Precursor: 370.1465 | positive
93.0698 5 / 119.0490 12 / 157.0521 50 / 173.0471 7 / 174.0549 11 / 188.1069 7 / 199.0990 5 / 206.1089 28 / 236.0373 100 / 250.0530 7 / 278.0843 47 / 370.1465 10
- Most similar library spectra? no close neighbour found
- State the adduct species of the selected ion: [M+H]+
- Identify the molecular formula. C21H23NO3S
- Elucidated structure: CCCN1CC(c2ccc(S(C)(=O)=O)cc2)=C(c2ccc(C)cc2)C1=O
- Exam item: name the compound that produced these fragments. Imrecoxib
- Instrument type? Orbitrap ID-X
- Which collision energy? NCE 45%
